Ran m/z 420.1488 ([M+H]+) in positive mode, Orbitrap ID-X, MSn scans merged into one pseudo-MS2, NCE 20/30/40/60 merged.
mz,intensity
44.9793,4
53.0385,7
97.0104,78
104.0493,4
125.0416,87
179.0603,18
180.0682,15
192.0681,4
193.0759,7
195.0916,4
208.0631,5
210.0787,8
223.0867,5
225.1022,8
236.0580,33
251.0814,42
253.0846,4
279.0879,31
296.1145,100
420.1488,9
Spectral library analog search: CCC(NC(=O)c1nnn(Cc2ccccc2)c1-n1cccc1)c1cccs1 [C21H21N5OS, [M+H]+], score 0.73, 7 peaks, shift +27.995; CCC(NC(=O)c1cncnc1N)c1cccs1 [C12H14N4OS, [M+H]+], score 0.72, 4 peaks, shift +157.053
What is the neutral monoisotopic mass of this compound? 419.1416
What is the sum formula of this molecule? C22H21N5O2S
Main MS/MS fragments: 296.1145 C15H14N5O2+, 279.0879 C15H11N4O2+, 125.0416 C7H9S+, 97.0104 C5H5S+
Top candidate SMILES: c1cccc(OC)c1-n1nnc(C(=O)NC(CC)c2cccs2)c1-c1ccccn1
